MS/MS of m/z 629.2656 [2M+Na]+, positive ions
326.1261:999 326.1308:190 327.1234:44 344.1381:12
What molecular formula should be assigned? C19H17N3O. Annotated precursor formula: C38H34N6NaO2+. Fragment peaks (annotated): 326.1261 C19H17N3NaO+. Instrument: Bruker timsTOF Pro 2. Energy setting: 20 eV. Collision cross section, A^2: 258.8.
